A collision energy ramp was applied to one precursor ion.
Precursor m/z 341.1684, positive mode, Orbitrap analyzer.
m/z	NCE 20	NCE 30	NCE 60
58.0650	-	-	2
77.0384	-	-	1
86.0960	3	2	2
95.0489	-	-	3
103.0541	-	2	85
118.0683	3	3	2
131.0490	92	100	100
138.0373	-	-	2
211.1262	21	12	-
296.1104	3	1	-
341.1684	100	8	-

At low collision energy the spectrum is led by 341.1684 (C20H25N2OS+); at high energy, 131.0490 (C9H7O+) takes over.
Note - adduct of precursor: [M+H]+
Empirical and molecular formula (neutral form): C20H24N2OS
Can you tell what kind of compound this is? Cinnamic acids and derivatives / Cinnamic acid amides
Identify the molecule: Cinanserin
Which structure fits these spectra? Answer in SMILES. CN(C)CCCSc1ccccc1NC(=O)C=Cc1ccccc1
